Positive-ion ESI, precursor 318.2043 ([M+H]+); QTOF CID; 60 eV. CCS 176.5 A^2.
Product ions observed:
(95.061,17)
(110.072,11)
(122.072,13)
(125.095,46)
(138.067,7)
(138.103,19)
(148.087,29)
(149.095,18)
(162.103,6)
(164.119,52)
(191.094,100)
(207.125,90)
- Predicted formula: C15H23N7O
- Can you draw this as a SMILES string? c12nc(C(C)C)nn1CC(NC(=O)NCCn1cccn1)CC2
- Compound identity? 3-[2-(propan-2-yl)-5H,6H,7H,8H-[1,2,4]triazolo[1,5-a]pyridin-6-yl]-1-[2-(1H-pyrazol-1-yl)ethyl]urea
